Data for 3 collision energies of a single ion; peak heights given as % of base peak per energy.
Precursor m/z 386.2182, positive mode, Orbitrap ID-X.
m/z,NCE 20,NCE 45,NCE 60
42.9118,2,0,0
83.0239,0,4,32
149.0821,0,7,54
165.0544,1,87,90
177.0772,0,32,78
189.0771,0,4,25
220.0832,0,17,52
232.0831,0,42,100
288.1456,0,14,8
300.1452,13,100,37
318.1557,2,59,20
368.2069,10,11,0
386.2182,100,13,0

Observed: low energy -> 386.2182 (C20H28N5O3+) base peak; high energy -> 232.0831 (C10H10N5O2+) base peak.
Question: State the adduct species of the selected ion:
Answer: [M+H]+
Question: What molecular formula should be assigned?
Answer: C20H27N5O3
Question: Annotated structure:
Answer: Cc1cn2c3c(=O)n(CC(=O)C(C)(C)C)c(=O)n(C)c3nc2n1C1CCCC1
